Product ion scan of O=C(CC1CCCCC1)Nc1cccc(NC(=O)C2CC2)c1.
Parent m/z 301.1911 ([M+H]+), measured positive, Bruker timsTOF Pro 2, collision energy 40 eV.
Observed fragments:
69.033 <3> = C4H5O+
92.050 <9> = C6H6N+
97.101 <10> = C7H13+
109.076 <100> = C6H9N2+
110.060 <9> = C6H8NO+
135.055 <5> = C7H7N2O+
149.107 <8> = C9H13N2+
159.092 <3> = C10H11N2+
177.103 <25> = C10H13N2O+
233.166 <3> = C14H21N2O+
283.181 <4> = C18H23N2O+
